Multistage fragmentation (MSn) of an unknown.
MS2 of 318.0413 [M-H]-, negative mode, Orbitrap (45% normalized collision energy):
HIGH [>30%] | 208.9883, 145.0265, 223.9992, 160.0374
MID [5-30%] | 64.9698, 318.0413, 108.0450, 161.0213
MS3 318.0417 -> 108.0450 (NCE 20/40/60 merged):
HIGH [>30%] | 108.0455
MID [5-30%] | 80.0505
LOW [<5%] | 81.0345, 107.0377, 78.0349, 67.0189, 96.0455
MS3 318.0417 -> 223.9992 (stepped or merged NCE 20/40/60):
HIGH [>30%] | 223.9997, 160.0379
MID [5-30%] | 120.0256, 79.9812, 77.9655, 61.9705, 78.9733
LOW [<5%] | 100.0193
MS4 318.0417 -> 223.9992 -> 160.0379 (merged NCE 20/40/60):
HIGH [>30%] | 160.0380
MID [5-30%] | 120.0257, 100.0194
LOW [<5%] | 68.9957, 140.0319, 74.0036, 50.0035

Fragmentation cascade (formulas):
C13H11F3NO3S- -(C7H5F3O2S)-> C6H6NO-
Top-ranked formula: C13H12F3NO3S. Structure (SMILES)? O=S(=O)(NCCc1ccoc1)c1cccc(C(F)(F)F)c1.
